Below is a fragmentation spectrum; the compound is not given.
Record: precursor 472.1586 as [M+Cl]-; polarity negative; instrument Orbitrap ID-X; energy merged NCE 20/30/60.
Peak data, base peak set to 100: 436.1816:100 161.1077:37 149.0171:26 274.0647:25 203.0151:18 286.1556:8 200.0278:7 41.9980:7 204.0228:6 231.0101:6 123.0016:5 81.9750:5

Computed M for [M+Cl]-: 472.1586 - 34.9694 = 437.1892
Only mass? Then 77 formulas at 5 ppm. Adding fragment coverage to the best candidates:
C15H29ClFN9OS +0.8 ppm, 100%
C20H28FN5O3S -1.1 ppm, 100%
C14H29FN9O2PS +1.2 ppm, 100%
C23H27N5O2S +1.5 ppm, 100%
C21H32N3O3PS -2.3 ppm, 100%
Equal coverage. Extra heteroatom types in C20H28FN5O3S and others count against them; C23H27N5O2S stands (+1.5 ppm, RDBE 13).
Key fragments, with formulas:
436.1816 C23H26N5O2S-, loss of hydrogen chloride (ClH)
286.1556 C16H20N3O2-, loss of C7H7ClN2S
161.1077 C10H13N2-, loss of C13H14ClN3O2S
149.0171 C7H5N2S-, loss of C16H22ClN3O2
41.9980 CNO-, loss of C22H27ClN4OS; cyanate
Observed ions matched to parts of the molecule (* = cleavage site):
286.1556 *C(=O)NC(CCC)C(=O)Nc1cccc(N2CCCC2)c1
161.1077 *Nc1cccc(N2CCCC2)c1
149.0171 *c1cnc2snc(C)c2c1
We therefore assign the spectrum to CCCC(NC(=O)c1cnc2snc(C)c2c1)C(=O)Nc1cccc(N2CCCC2)c1, a compound of formula C23H27N5O2S.
Stereo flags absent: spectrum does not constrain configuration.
